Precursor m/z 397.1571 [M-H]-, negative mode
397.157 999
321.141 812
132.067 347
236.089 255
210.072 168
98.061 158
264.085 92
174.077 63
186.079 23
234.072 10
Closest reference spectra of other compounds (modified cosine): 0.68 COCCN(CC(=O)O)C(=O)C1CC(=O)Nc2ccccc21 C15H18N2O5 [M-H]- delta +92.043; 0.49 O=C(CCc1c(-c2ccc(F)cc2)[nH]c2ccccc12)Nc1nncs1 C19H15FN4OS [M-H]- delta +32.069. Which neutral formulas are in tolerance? C22H23FN2O4 (+0.5 ppm), C17H23F5N2O3 (+3.7 ppm), C20H22F4N2O2 (+6.6 ppm), C19H27FN2O4S (-8.0 ppm); 120 CHNOPSFCl formulas within 10 ppm. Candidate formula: C22H23FN2O4. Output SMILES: COCC(C)(NC(=O)CCc1c(-c2ccc(F)cc2)[nH]c2ccccc12)C(=O)O. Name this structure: 2-{3-[2-(4-fluorophenyl)-1H-indol-3-yl]propanamido}-3-methoxy-2-methylpropanoic acid. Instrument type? Bruker timsTOF Pro 2. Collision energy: 20/40/60 eV combined. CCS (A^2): 193.2.
